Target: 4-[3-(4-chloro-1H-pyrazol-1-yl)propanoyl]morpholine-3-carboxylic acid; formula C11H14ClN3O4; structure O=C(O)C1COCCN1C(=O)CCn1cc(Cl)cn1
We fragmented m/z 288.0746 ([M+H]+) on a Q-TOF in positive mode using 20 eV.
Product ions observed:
+++ [>30%]:
157.017 [C6H6ClN2O+]
++ [5-30%]:
86.061 [C4H8NO+], 140.071 [C7H10NO2+], 168.066 [C8H10NO3+], 186.077 [C8H12NO4+], 288.075 [C11H15ClN3O4+]
+ [<5%]:
132.066 [C5H10NO3+]
Collision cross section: 162.0
